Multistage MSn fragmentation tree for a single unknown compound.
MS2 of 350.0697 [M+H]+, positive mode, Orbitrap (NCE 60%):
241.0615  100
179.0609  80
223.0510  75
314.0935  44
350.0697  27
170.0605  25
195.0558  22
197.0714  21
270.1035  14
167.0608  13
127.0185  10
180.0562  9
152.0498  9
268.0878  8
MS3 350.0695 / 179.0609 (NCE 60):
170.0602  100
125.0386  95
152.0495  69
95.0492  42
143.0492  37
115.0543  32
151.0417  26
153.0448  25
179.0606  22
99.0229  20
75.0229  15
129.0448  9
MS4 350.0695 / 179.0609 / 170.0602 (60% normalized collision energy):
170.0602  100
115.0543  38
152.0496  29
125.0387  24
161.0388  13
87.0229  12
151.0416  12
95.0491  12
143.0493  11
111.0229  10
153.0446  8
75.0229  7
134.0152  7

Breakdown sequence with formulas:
C19H13ClN3O2+, minus C7H6ClNO2 gives C12H7N2+
{"formula": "C19H12ClN3O2", "smiles": "O=C(O)c1ccc2c(c1)nc(Nc1cccc(Cl)c1)c1ccncc12", "name": "Silmitasertib"}
